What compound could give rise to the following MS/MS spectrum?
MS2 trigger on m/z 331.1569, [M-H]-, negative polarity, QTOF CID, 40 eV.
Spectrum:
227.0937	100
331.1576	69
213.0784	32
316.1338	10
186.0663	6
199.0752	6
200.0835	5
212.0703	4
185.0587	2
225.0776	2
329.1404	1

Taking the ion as [M-H]-, the neutral mass is 331.1569 + 1.0073 = 332.1642 Da.
formula_candidates=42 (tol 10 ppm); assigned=C20H20N4O; error=+1.4 ppm; rdbe=13
Product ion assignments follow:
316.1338 C19H16N4O-, loss of a methyl radical (CH3)
227.0937 C12H11N4O-, loss of C8H8
213.0784 C11H9N4O-, loss of C9H10
212.0703 C11H8N4O-, loss of C9H11
200.0835 C11H10N3O-, loss of C9H9N
199.0752 C11H9N3O-, loss of C9H10N
186.0663 C10H8N3O-, loss of C10H11N
In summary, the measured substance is CCc1cc(=O)[nH]c(-c2ccc(N3CCc4ccccc4C3)nc2)n1, of composition C20H20N4O.
